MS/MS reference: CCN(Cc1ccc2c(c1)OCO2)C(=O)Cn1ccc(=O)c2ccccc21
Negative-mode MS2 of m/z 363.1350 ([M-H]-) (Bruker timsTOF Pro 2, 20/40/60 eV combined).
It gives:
(144.0454, 100),
(158.0600, 12),
(184.0387, 11),
(363.1366, 5)
